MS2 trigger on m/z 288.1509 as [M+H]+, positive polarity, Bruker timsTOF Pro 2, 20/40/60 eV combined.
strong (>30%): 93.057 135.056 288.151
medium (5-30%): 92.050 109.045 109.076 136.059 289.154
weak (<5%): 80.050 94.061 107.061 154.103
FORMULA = C16H18FN3O
SMILES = O=C(NCCCc1cccc(F)c1)NCc1cccnc1
